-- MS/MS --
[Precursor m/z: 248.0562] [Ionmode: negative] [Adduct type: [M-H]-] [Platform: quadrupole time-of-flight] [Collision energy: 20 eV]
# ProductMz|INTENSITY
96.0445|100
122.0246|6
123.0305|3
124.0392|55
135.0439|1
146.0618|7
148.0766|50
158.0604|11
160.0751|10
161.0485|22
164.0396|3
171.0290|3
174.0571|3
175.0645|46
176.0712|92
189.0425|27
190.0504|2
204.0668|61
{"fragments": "204.0668 C11H10NO3-, 189.0425 C10H7NO3-, 176.0712 C10H10NO2-, 175.0645 C10H9NO2-, 161.0485 C9H7NO2-, 148.0766 C9H10NO-, 124.0392 C6H6NO2-, 96.0445 C5H6NO-", "formula": "C12H11NO5", "smiles": "Cc1occc1C(=O)NCc1ccc(C(=O)O)o1"}
